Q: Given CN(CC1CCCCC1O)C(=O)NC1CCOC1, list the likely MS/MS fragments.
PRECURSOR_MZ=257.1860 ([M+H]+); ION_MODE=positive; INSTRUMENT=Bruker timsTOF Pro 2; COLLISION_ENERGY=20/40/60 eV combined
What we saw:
67.0544:11 88.0392:16 88.0759:8 93.0701:10 95.0858:58 126.1283:48 144.1387:50 152.1070:16 157.0974:5 170.1178:17 239.1758:100 257.1865:94
